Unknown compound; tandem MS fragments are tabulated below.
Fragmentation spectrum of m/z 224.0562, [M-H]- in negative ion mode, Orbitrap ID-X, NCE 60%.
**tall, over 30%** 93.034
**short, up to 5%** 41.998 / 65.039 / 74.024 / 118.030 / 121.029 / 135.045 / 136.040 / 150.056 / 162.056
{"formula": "C10H11NO5", "smiles": "O=C(O)C(CO)NC(=O)c1ccccc1O", "name": "Madurastatin B2"}
